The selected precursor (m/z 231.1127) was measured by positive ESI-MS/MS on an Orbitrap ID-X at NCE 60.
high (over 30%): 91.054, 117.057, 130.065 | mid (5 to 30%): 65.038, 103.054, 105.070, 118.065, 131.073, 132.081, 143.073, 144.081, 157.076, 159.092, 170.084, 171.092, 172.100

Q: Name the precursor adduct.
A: [M+H]+
Q: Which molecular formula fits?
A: C13H14N2O2
Q: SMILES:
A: CCc1c(C(=O)O)cnn1-c1ccccc1C
Q: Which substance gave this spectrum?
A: 5-ethyl-1-(2-methylphenyl)-1H-pyrazole-4-carboxylic acid
